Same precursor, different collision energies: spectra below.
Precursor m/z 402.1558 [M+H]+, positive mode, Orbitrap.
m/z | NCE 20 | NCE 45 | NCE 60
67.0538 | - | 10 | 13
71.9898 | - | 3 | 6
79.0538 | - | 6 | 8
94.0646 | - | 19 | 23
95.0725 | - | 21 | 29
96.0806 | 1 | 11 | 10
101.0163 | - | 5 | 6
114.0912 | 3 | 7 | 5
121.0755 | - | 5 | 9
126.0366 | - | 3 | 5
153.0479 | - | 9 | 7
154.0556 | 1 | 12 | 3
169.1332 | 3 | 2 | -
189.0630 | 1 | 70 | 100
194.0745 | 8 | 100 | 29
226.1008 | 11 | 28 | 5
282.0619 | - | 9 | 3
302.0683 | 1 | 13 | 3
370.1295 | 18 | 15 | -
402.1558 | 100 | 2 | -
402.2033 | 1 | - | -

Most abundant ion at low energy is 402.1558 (C17H23F3N5OS+); at high energy it is 189.0630 (C8H8F3N2+).
Q: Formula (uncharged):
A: C17H22F3N5OS
Q: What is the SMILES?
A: COCc1nsc(N2CCC(CN(C)c3cc(C(F)(F)F)ccn3)CC2)n1
